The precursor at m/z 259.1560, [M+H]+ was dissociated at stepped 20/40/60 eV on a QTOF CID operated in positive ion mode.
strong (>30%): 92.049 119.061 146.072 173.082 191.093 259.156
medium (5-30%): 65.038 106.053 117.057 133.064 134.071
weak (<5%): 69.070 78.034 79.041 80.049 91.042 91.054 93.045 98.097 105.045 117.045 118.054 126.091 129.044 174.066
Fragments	191.093 C9H11N4O+; 173.082 C9H9N4+; 146.072 C8H8N3+; 134.071 C7H8N3+; 92.049 C6H6N+
Formula	C14H18N4O
Name	N-(cyclobutylmethyl)-2-[4-(1H-pyrrol-1-yl)-1H-pyrazol-1-yl]acetamide
Smiles	O=C(Cn1cc(-n2cccc2)cn1)NCC1CCC1
